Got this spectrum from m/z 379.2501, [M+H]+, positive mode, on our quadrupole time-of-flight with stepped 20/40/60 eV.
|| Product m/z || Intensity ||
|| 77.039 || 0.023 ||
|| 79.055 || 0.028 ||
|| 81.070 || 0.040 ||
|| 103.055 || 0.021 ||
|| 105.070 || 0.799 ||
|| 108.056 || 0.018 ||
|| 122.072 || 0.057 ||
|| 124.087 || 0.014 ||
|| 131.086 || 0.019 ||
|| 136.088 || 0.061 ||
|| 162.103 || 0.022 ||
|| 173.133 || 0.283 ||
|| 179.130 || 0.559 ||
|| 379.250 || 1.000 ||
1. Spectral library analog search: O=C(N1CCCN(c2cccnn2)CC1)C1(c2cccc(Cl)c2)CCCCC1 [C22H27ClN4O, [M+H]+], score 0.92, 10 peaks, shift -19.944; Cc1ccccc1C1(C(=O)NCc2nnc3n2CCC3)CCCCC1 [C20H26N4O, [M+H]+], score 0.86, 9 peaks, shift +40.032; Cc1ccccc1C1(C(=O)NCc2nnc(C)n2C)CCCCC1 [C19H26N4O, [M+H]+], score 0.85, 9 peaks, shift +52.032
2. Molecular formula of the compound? C23H30N4O
3. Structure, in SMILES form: Cc1cccc(C2(C(=O)N3CCCN(c4cccnn4)CC3)CCCCC2)c1
